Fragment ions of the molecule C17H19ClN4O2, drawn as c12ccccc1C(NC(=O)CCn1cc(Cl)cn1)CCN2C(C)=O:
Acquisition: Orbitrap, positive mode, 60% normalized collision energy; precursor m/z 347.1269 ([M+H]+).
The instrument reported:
| m/z | rel. int. | ion |
|---|---|---|
| 42.0338 | 3 | C2H4N+ |
| 84.0807 | 10 | C5H10N+ |
| 115.0542 | 4 | C9H7+ |
| 117.0573 | 6 | C8H7N+ |
| 130.0651 | 7 | C9H8N+ |
| 132.0807 | 100 | C9H10N+ |
| 156.0808 | 6 | C11H10N+ |
| 174.0916 | 5 | C11H12NO+ |
